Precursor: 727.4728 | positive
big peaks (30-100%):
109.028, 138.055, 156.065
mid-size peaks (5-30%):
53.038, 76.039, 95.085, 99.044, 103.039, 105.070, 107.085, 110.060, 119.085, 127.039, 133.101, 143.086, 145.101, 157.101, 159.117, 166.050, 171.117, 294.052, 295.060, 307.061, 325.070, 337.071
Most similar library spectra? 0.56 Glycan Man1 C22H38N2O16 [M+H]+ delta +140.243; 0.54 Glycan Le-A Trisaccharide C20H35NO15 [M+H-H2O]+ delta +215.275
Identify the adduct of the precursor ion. [M+NH4]+
Exact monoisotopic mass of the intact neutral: 709.4401
What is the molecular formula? C38H63NO11
Best-matching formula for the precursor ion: C38H67N2O11+
Assign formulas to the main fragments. 166.050 C8H8NO3+; 156.065 C7H10NO3+; 138.055 C7H8NO2+; 109.028 C6H5O2+; 76.039 C2H6NO2+
What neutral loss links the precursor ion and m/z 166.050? C30H59NO8
Instrument: Orbitrap ID-X
Which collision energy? NCE 60
